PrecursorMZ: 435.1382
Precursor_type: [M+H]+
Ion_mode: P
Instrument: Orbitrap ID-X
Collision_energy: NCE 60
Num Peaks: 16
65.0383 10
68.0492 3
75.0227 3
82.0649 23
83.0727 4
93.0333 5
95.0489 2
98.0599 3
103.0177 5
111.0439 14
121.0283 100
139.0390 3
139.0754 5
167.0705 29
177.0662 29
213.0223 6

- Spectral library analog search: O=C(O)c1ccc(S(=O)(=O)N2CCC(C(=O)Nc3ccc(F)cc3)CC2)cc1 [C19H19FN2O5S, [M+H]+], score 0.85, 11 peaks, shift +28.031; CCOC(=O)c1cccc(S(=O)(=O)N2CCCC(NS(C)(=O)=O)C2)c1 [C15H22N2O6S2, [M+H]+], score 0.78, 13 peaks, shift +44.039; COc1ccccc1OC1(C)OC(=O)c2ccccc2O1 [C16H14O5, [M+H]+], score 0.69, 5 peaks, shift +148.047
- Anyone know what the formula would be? C21H23FN2O5S
- Unsaturation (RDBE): 11
- Functional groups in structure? ester; amide; sulfonamide; benzene ring; piperidine; aryl fluoride
- Suggested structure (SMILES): CCOC(=O)c1cccc(S(=O)(=O)N2CCC(C(=O)Nc3ccc(F)cc3)CC2)c1
